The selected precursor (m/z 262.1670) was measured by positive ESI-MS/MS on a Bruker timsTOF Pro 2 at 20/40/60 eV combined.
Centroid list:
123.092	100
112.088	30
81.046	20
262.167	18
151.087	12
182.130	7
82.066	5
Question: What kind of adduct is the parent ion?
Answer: [M+H]+
Question: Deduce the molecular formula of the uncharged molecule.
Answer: C13H19N5O
Question: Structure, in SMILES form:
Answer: Cc1nn(C)c(C)c1CC(=O)N(C)Cc1cc[nH]n1
Question: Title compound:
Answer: N-methyl-N-[(1H-pyrazol-3-yl)methyl]-2-(1,3,5-trimethyl-1H-pyrazol-4-yl)acetamide
